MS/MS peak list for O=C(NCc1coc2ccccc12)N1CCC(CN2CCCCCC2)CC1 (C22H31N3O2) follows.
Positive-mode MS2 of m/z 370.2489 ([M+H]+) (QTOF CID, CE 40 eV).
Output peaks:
98.0968 100% [C6H12N+], 112.1124 18% [C7H14N+], 124.0760 3% [C7H10NO+]
126.0919 2% [C7H12NO+], 131.0495 35% [C9H7O+], 223.1810 13% [C13H23N2O+]
